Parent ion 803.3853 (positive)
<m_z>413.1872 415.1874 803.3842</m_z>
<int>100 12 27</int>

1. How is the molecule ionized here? [2M+Na]+
2. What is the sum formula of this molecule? C21H30N2O3S
3. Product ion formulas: 413.1872 C21H30N2NaO3S+
4. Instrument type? Bruker timsTOF Pro 2
5. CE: 20 eV
6. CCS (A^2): 280.7
